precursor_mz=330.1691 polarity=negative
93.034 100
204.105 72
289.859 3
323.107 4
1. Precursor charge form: [M-H]-
2. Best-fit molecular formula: C19H25NO4
3. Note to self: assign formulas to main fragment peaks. 93.034 C6H5O-
4. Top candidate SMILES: O=C(O)C1CCN(C(=O)c2ccccc2OC2CCCCC2)CC1
5. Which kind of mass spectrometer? Bruker timsTOF Pro 2
6. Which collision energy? 40 eV
7. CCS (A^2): 195.9
